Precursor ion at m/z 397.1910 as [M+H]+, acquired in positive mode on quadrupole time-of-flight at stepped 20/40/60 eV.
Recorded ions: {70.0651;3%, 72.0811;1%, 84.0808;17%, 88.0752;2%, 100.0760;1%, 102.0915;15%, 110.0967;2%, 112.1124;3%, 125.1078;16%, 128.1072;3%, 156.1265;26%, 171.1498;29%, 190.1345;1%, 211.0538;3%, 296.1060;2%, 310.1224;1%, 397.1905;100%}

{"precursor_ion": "C18H29N4O4S+", "formula": "C18H28N4O4S", "groups": "amide; alcohol; tertiary amine; sulfonamide; benzene ring; piperazine", "smiles": "CC1CN(CC(=O)N2CCc3cc(S(N)(=O)=O)ccc32)CC(C)N1CCO"}
